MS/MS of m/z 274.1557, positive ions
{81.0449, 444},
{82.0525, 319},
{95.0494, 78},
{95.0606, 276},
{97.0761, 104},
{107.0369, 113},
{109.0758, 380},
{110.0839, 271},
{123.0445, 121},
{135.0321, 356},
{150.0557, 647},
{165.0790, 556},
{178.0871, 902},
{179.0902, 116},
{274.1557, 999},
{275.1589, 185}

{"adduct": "[M+H]+", "neutral_mass": "273.1477", "candidate_formulas": "C15H19N3O2 (+2.6 ppm), C13H24NO3P (-3.5 ppm), C12H23N3O2S (-9.8 ppm); 13 CHNOPSFCl formulas within 10 ppm", "formula": "C15H19N3O2", "fragments": "178.0871 C10H12NO2+; 165.0790 C9H11NO2+; 150.0557 C8H8NO2+; 135.0321 C7H5NO2+; 109.0758 C6H9N2+; 95.0606 C5H7N2+; 82.0525 C4H6N2+; 81.0449 C4H5N2+", "groups": "methoxy, aniline nitrogen, benzene ring, pyrazole", "smiles": "CCn1nccc1CN1CCOc2ccc(OC)cc21", "name": "4-[(1-ethyl-1H-pyrazol-5-yl)methyl]-6-methoxy-3,4-dihydro-2H-1,4-benzoxazine", "instrument": "Bruker timsTOF Pro 2", "collision_energy": "20/40/60 eV combined", "ccs": "164.5"}
